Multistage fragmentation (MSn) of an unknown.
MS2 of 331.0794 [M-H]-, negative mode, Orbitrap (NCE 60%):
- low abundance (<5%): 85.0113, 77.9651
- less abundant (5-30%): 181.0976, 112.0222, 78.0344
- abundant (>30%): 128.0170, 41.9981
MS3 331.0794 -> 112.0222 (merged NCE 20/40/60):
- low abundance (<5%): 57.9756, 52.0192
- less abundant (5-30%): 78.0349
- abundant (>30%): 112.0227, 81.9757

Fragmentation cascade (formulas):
C13H19N2O4S2- -(C8H13NO4S)-> C5H6NS-
Question: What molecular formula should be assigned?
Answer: C13H20N2O4S2
Question: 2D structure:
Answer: Cc1nc(S(=O)(=O)NC(=O)CCC2CCOCC2)sc1C
